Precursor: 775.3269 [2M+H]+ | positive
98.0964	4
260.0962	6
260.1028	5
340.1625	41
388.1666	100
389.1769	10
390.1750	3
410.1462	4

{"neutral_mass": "387.1592", "formula": "C18H24F3N3OS", "fragments": "388.1666 C18H25F3N3OS+; 98.0964 C6H12N+", "rdbe": "7", "smiles": "CSC1CCCC(NC(=O)C2CCc3nc(C)nc(C(F)(F)F)c3C2)C1", "instrument": "Bruker timsTOF Pro 2", "collision_energy": "20/40/60 eV combined", "ccs": "261.7"}
